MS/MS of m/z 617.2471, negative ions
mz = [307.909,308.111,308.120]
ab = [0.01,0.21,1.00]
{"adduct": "[2M-H]-", "formula": "C13H19N5O2S", "instrument": "Bruker timsTOF Pro 2", "collision_energy": "40 eV", "ccs": "234.1"}
